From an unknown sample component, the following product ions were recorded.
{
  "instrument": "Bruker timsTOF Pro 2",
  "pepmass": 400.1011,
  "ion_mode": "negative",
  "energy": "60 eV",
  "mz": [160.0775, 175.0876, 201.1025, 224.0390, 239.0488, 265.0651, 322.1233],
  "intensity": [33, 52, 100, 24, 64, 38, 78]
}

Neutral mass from [M-H]-: 400.1011 + 1.0073 = 401.1084 Da.
Within 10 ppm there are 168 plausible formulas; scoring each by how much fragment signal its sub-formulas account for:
C15H21FN5O3PS -0.7 ppm, 100%
C16H23N3O5S2 +1.2 ppm, 100%
C16H21ClFN5O2S -1.2 ppm, 100%
C18H20N5O2PS +2.1 ppm, 100%
Rather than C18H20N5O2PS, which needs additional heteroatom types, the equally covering C16H23N3O5S2 is selected (+1.2 ppm, RDBE 7).
Fragment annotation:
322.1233 C15H20N3O3S-, loss of CH2O2S
265.0651 C12H13N2O3S-, loss of C4H9NO2S
239.0488 C10H11N2O3S-, loss of C6H11NO2S
224.0390 C10H10NO3S-, loss of C6H12N2O2S
160.0775 C10H10NO-, loss of C6H12N2O4S2
Putative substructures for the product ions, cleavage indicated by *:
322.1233 *N1CCC(NS(=O)(=O)c2ccc(N3CCCC3=O)cc2)CC1
239.0488 *NS(=O)(=O)c1ccc(N2CCCC2=O)cc1
224.0390 *S(=O)(=O)c1ccc(N2CCCC2=O)cc1
160.0775 *c1ccc(N2CCCC2=O)cc1
Taken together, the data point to N-(1-methanesulfonylpiperidin-4-yl)-4-(2-oxopyrrolidin-1-yl)benzene-1-sulfonamide (C16H23N3O5S2; CS(=O)(=O)N1CCC(NS(=O)(=O)c2ccc(N3CCCC3=O)cc2)CC1).
